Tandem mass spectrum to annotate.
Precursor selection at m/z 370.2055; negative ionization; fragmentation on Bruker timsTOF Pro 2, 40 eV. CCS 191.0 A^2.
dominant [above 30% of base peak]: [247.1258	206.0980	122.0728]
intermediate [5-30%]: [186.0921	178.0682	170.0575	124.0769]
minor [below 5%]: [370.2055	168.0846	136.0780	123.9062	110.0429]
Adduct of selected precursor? [M-H]-. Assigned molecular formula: C20H26FN5O. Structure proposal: CC(C)(NC(=O)C1CCN(c2ccccc2F)C1)c1nnc2n1CCCC2.
